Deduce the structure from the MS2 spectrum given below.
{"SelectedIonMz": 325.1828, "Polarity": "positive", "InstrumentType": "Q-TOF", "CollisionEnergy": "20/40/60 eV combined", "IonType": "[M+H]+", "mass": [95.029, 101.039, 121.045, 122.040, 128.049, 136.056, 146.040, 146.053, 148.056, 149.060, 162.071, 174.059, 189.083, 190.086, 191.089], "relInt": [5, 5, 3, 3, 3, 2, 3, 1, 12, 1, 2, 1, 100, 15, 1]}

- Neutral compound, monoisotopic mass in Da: 324.1750
- What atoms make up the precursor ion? C19H22FN4+
- Exercise: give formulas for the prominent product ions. 189.083 C11H10FN2+, 101.039 C8H5+, 95.029 C6H4F+
- m/z 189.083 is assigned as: C11H10FN2+
- Determine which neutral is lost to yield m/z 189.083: C8H12N2
- What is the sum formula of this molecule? C19H21FN4
- Degrees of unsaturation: 11
- Substructures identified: secondary amine, benzene ring, pyridine, pyrazole, aryl fluoride
- Translate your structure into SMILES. Cc1nn(-c2cccc(F)c2)cc1CNC(C)Cc1ccncc1
